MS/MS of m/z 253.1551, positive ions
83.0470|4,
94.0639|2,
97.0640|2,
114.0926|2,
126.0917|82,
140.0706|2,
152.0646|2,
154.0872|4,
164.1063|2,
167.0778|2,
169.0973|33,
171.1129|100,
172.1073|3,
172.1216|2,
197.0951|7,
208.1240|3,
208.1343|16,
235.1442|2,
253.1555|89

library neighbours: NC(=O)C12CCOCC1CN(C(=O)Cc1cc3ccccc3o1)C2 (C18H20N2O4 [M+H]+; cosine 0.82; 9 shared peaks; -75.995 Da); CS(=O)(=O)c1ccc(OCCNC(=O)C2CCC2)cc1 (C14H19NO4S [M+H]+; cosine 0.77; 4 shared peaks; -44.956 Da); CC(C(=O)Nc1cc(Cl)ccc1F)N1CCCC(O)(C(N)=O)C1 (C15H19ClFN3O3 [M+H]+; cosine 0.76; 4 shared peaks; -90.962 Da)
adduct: [M+H]+
formula: C13H20N2O3
name: (3aR,7aR)-2-(2-cyclopropylacetyl)-octahydropyrano[3,4-c]pyrrole-7a-carboxamide
smiles: NC(=O)C12CCOCC1CN(C(=O)CC1CC1)C2
instrument: Bruker timsTOF Pro 2
collision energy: 20 eV
ccs: 155.5
